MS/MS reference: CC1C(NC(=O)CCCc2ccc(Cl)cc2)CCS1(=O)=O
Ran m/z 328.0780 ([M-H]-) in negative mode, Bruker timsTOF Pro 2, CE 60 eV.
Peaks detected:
63.964 100
90.986 3
93.002 30
98.061 10
112.023 2
126.095 2
CCS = 179.4
